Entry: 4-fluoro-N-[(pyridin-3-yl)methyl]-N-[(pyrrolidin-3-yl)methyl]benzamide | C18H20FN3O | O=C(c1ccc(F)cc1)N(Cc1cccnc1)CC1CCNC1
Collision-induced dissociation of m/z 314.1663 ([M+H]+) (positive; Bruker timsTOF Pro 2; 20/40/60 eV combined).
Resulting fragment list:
LARGE, > 30 %: m/z 123.025 314.167 95.030
MEDIUM, 5–30 %: m/z 94.066 92.050 82.066 121.077 221.109 75.024
SMALL, ≤ 5 %: m/z 74.016 231.093
CCS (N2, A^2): 176.2
